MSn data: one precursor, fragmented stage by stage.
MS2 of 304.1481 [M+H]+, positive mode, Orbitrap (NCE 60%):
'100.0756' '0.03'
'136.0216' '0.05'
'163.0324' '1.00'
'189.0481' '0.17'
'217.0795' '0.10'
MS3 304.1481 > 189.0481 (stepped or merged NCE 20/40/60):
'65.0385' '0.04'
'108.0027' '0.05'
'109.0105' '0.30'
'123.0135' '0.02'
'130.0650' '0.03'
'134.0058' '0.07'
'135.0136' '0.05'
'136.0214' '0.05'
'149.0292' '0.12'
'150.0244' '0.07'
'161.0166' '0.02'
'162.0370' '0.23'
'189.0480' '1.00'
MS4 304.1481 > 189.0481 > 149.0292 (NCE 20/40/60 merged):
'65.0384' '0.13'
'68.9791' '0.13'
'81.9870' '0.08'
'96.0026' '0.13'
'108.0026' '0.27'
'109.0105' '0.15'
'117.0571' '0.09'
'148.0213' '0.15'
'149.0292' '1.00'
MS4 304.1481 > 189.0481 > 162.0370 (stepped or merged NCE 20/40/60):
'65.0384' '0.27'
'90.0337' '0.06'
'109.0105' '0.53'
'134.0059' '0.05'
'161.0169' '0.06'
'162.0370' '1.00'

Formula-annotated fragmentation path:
C16H22N3OS+ -(C6H13NO)-> C10H9N2S+ -(C2H2N)-> C8H7NS+
C16H22N3OS+ -(C6H13NO)-> C10H9N2S+ -(CHN)-> C9H8NS+
Anyone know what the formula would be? C16H21N3OS. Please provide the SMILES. OC1CCN(C2CCN(c3nc4ccccc4s3)CC2)C1.
